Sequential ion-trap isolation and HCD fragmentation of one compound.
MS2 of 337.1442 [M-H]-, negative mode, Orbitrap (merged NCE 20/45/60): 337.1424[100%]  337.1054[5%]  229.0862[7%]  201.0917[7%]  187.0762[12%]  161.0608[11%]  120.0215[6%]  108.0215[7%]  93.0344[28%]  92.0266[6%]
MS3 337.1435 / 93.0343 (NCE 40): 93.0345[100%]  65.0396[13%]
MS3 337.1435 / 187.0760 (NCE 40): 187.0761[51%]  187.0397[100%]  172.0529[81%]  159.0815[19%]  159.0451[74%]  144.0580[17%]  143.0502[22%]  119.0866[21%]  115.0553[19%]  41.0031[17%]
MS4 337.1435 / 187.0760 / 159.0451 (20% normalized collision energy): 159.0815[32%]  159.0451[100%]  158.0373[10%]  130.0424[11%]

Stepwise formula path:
C21H21O4-, minus C15H16O3 gives C6H5O-
C21H21O4-, minus C9H10O2 gives C12H11O2-, minus C2H4 gives C10H7O2-
- Which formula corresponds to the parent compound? C21H22O4
- Which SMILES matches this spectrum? c1(O)cc(O)c(C=CC(=O)c2ccc(OC)cc2)cc1C(C)(C)C=C
